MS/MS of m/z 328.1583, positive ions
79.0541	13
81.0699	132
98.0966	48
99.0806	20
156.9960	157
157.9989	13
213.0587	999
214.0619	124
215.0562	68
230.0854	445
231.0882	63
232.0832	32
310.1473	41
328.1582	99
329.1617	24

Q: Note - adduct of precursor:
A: [M+H]+
Q: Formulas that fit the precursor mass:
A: C9H25N7O2S2 (-0.3 ppm), C16H25NO4S (+1.8 ppm), C18H27Cl2N (-3.2 ppm), C12H18F5N5 (+8.5 ppm), C16H22FNO5 (+8.6 ppm); 35 CHNOPSFCl formulas within 10 ppm
Q: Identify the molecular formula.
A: C16H25NO4S
Q: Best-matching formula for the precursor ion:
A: C16H26NO4S+
Q: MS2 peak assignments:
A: 230.0854 C10H16NO3S+; 213.0587 C10H13O3S+; 156.9960 C6H5O3S+
Q: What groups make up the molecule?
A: alcohol; sulfonamide; benzene ring
Q: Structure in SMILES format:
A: CC(C)COc1ccc(S(=O)(=O)NC2CCC(CO)C2)cc1
Q: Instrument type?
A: Bruker timsTOF Pro 2
Q: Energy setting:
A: 20 eV
Q: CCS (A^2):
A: 181.5
